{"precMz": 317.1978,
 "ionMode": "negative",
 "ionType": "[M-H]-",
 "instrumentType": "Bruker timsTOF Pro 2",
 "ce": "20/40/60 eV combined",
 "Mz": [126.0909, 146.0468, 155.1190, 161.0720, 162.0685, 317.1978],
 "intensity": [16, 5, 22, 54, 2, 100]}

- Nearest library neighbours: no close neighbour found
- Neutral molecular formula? C17H26N4O2
- What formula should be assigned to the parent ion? C17H25N4O2-
- Which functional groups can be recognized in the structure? lactam, urea, pyridine, piperazine
- Inferred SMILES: Cc1cc(C)c(NC(=O)N2CCNC(=O)C2CC(C)C)c(C)n1
- Can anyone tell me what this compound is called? 2-(2-methylpropyl)-3-oxo-N-(2,4,6-trimethylpyridin-3-yl)piperazine-1-carboxamide
